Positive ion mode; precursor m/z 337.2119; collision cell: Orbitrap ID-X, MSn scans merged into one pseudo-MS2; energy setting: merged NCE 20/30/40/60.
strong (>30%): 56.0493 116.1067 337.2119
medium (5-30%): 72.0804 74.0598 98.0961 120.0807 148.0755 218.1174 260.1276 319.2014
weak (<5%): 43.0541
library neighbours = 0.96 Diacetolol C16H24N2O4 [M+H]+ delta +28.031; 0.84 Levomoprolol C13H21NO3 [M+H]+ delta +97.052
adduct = [M+H]+
candidate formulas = C18H28N2O4 (-0.8 ppm), C12H29N6O3P (+2.2 ppm), C18H34ClFS (-2.2 ppm), C11H28N8O2S (-2.9 ppm), C18H31ClF2O (+4.4 ppm); 13 CHNOPSFCl formulas within 5 ppm
formula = C18H28N2O4
fragments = 319.2014 C18H27N2O3+, 260.1276 C15H18NO3+, 218.1174 C13H16NO2+, 116.1067 C6H14NO+, 98.0961 C6H12N+, 74.0598 C3H8NO+, 72.0804 C4H10N+, 56.0493 C3H6N+
class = Carbonyl compounds
smiles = CCCC(=O)Nc1ccc(OCC(O)CNC(C)C)c(C(C)=O)c1
name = acebutolol
